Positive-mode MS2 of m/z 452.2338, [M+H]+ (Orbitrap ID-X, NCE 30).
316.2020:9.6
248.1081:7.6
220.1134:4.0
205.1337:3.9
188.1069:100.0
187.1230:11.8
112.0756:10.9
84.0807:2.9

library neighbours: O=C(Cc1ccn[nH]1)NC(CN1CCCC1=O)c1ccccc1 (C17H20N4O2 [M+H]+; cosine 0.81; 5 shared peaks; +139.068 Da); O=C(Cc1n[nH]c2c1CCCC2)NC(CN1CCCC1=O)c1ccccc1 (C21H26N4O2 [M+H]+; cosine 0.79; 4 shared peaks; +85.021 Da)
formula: C26H30FN3O3
fragments: 188.1069 C12H14NO+, 187.1230 C12H15N2+, 112.0756 C6H10NO+
smiles: O=C(NC(CN1CCCC1=O)c1ccccc1)C1CCCN(C(=O)Cc2ccc(F)cc2)C1
